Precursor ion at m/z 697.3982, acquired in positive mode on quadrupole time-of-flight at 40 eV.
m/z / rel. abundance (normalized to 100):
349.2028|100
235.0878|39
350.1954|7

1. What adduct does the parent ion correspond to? [2M+H]+
2. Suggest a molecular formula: C21H24N4O
3. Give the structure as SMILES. c12ccc(C(=O)N3CCCC(N)C3C)cc1nc(C)n2-c1ccccc1
